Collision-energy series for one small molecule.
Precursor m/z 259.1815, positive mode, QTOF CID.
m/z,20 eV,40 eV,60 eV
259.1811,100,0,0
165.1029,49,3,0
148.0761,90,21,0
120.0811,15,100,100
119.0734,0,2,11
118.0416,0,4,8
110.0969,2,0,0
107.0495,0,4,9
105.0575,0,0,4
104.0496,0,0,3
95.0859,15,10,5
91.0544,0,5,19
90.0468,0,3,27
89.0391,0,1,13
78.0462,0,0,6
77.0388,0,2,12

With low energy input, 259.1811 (C16H23N2O+) is the prominent product ion; with high energy input, 120.0811 (C8H10N+) is.
Precursor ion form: [M+H]+
Major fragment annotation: 165.1029 C9H13N2O+; 148.0761 C9H10NO+; 120.0811 C8H10N+; 119.0734 C8H9N+; 95.0859 C7H11+; 91.0544 C7H7+; 90.0468 C7H6+; 89.0391 C7H5+
Top-ranked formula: C16H22N2O
Elucidated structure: CNC(=O)c1ccc(CNC2CC3CCC2C3)cc1
